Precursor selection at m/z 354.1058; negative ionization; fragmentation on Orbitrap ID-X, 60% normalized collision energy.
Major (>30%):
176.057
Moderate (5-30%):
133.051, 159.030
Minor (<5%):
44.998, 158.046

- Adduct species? [M+HCOO]-
- Which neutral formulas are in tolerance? C12H21ClFN3OS (-0.6 ppm), C12H15N5O5 (+0.9 ppm), C15H20ClN3S (+3.1 ppm); 19 CHNOPSFCl formulas within 5 ppm
- Which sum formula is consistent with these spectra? C12H15N5O5
- Proposed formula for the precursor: C13H16N5O7-
- Class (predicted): Nucleosides, nucleotides, and analogues > Pyrrolopyrimidine nucleosides and nucleotides
- Proper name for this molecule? sangivamycin
- Identify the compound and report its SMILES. NC(=O)c1cn(C2OC(CO)C(O)C2O)c2ncnc(N)c12
- The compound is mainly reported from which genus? Streptomyces
